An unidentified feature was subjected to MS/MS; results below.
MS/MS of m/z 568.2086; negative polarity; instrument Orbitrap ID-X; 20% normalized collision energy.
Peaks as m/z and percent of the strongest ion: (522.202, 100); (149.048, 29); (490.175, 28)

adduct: [M+HCOO]-
formula: C31H29N3O5
groups: amide; lactam; phenol; methoxy; aniline nitrogen; benzene ring
smiles: COc1ccc(C2Nc3cccc(O)c3C(=O)N2Cc2ccccc2)cc1COc1ccc(NC(C)=O)cc1
